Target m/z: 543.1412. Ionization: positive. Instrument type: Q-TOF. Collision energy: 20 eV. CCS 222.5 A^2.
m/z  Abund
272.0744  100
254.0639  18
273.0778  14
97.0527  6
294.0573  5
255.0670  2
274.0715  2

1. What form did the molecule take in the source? [2M+H]+
2. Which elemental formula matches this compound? C15H13NO2S
3. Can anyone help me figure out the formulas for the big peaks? 272.0744 C15H14NO2S+; 254.0639 C15H12NOS+; 97.0527 C5H7NO+
4. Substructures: benzene ring
5. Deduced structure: Cc1cnc(CS(=O)c2ccc3ccccc3c2)o1
